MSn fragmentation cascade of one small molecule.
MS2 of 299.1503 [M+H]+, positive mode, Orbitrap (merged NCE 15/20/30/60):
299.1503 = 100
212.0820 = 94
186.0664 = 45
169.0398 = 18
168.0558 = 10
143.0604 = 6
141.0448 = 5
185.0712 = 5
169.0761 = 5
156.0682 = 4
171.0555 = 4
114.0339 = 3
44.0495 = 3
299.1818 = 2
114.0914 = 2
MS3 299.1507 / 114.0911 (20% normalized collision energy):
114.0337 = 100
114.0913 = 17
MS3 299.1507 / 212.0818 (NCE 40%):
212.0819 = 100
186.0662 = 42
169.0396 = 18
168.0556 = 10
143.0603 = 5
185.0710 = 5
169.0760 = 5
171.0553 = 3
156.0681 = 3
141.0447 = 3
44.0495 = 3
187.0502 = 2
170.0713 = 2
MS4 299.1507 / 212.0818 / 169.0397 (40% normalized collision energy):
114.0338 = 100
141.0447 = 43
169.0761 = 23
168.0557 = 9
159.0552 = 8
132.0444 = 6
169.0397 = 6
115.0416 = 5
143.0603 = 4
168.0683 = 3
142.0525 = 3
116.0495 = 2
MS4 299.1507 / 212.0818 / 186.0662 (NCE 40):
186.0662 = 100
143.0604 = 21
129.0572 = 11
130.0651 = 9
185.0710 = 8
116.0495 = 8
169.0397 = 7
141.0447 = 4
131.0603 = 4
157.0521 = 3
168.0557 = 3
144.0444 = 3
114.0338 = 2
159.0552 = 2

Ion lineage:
C16H19N4O2+, minus C10H7N3O gives C6H12NO+
C16H19N4O2+, minus C4H9NO gives C12H10N3O+, minus C2H5N gives C10H5N2O+
C16H19N4O2+, minus C4H9NO gives C12H10N3O+, minus C2H2 gives C10H8N3O+
1. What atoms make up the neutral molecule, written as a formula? C16H18N4O2
2. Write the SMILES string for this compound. O=c1c2[nH]c3ccccc3c2cnn1CCN1CCOCC1
